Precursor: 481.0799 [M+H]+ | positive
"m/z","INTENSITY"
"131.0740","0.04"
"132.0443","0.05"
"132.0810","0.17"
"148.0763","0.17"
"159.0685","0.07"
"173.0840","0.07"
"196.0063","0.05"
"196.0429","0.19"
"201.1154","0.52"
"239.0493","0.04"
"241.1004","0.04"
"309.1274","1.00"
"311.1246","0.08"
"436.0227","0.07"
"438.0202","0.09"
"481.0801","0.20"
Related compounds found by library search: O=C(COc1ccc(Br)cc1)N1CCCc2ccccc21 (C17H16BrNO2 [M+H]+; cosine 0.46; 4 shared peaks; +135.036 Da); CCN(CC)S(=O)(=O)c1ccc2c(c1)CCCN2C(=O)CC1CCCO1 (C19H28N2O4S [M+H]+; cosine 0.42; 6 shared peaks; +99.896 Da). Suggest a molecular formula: C21H25BrN2O4S. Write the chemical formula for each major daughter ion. 309.1274 C15H21N2O3S+; 201.1154 C13H15NO+; 196.0429 C9H10NO2S+. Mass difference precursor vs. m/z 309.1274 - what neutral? C6H5BrO. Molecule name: 1-[4-(4-bromophenoxy)butanoyl]-N,N-dimethyl-1,2,3,4-tetrahydroquinoline-6-sulfonamide. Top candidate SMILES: c1cc2c(cc1S(=O)(=O)N(C)C)CCCN2C(=O)CCCOc1ccc(Br)cc1. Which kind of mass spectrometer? Bruker timsTOF Pro 2. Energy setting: stepped 20/40/60 eV. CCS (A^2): 217.1.
